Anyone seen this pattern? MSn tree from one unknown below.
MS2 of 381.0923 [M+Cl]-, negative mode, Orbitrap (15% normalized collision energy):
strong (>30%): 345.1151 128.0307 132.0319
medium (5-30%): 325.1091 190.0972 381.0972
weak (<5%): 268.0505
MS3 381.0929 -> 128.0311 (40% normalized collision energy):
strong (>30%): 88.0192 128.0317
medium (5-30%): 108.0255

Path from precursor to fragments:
C17H16ClF2N4O2- -(C11H12ClN3O2)-> C6H4F2N-
- Neutral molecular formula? C17H16F2N4O2
- SMILES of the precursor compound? C(=O)(Nc1ccc2onc(CN(C)C)c2c1)Nc1c(F)cccc1F
